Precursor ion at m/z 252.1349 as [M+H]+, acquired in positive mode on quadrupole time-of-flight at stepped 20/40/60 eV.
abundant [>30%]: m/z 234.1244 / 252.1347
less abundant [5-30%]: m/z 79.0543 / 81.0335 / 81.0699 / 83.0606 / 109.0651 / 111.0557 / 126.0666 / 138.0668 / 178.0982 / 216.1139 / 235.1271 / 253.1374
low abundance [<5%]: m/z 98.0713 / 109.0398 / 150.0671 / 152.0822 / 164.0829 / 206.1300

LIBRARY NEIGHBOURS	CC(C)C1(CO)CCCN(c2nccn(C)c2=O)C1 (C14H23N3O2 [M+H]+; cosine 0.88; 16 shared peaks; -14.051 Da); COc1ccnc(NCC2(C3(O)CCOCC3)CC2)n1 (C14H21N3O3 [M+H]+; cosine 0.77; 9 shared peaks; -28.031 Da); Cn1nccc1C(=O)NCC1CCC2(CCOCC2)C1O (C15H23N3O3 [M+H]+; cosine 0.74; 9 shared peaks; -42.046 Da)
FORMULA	C12H17N3O3
FRAGMENTS	234.1244 C12H16N3O2+, 138.0668 C6H8N3O+, 126.0666 C5H8N3O+, 111.0557 C5H7N2O+, 81.0699 C6H9+
NAME	2-[1-(4-methyl-3-oxo-3,4-dihydropyrazin-2-yl)piperidin-3-yl]acetic acid
SMILES	Cn1ccnc(N2CCCC(CC(=O)O)C2)c1=O
